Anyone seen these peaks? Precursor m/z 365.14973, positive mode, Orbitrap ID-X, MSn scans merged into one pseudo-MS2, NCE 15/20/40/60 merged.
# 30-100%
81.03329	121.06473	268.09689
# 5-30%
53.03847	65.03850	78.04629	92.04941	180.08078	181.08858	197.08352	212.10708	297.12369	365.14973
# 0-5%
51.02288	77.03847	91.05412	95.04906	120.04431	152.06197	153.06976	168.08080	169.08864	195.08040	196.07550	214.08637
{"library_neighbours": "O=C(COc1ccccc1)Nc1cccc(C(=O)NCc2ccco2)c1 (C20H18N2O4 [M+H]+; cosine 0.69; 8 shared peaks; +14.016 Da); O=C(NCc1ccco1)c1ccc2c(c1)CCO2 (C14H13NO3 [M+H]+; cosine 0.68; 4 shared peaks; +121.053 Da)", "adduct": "[M+H]+", "neutral_mass": "364.1423", "formula": "C21H20N2O4", "fragments": "297.12369 C17H17N2O3+, 268.09689 C16H14NO3+, 197.08352 C13H11NO+, 181.08858 C13H11N+, 180.08078 C13H10N+, 121.06473 C8H9O+, 81.03329 C5H5O+, 78.04629 C6H6+", "smiles": "COc1ccc(CC(=O)Nc2cccc(C(=O)NCc3ccco3)c2)cc1"}
